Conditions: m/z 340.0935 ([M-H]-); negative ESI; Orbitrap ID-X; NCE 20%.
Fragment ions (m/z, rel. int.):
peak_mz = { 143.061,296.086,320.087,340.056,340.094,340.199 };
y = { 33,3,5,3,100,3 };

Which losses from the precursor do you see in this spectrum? FH (hydrogen fluoride) to 320.087. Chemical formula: C15H17F2N3O2S. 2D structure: O=S(=O)(NC1CCC(F)(F)CC1)c1cnn(-c2ccccc2)c1.
